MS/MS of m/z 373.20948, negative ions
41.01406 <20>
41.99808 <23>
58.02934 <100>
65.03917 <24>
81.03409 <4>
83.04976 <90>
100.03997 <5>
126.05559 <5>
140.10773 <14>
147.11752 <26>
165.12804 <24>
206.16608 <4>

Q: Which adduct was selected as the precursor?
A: [M+HCOO]-
Q: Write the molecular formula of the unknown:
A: C15H28N4O4
Q: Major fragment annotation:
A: 165.12804 C11H17O-; 83.04976 C5H7O-; 58.02934 C2H4NO-
Q: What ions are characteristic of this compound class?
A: 41.99808 = cyanate
Q: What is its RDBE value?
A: 4
Q: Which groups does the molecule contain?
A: carboxylic acid; amide; alcohol; guanidine
Q: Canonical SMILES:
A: CCC(CC)C(NC(C)=O)C1C(N=C(N)N)CC(C(=O)O)C1O
Q: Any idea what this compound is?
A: Peramivir
Q: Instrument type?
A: Orbitrap ID-X
Q: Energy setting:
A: 60% (normalized)
